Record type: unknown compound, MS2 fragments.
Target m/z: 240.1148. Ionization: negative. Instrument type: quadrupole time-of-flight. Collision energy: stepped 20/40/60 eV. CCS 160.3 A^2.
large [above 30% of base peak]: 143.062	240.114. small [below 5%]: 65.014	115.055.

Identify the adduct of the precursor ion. [M-H]-. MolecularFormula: C14H15N3O. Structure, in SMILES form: O=C(NCC1CC1)c1c[nH]nc1-c1ccccc1.
